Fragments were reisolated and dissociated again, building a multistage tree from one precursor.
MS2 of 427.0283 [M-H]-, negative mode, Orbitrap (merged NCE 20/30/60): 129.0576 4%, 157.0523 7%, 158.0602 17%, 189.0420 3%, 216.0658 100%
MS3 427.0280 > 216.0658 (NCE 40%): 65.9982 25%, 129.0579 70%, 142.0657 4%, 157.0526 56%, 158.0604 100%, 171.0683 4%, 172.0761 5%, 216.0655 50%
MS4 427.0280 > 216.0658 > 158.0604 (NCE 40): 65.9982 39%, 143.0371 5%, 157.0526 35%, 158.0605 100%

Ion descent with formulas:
C20H16BrN2O4- -(C8H6BrNO)-> C12H10NO3- -(C2H2O2)-> C10H8NO-
What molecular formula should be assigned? C20H17BrN2O4. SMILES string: c1cc(Br)ccc1NC(=O)COc1cc(C(=O)OC)nc2ccc(C)cc12.
